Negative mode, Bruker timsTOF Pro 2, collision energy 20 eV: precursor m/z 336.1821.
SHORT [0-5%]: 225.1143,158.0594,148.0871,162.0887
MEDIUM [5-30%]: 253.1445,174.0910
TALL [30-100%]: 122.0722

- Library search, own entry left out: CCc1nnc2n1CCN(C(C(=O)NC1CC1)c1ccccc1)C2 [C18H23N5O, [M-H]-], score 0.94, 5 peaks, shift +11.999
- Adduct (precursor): [M-H]-
- Formula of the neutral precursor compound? C19H23N5O
- What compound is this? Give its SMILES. O=C(NC1CC1)C(c1ccccc1)N1CCn2c(nnc2C2CC2)C1
